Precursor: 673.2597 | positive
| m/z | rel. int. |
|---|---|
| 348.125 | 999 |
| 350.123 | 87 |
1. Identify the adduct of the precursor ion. [2M+Na]+
2. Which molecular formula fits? C16H23NO4S
3. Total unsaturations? 6
4. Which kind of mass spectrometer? Bruker timsTOF Pro 2
5. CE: 40 eV
6. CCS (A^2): 245.6
